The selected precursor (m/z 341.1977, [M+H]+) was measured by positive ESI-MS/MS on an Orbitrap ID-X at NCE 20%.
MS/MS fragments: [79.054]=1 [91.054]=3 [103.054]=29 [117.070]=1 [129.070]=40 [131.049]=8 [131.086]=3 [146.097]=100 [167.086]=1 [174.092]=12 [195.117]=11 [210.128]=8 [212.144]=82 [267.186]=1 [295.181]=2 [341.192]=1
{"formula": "C19H24N4O2", "smiles": "O=C(NC1CC1)C(c1ccccc1)n1cc(C2(O)CCCCC2)nn1"}
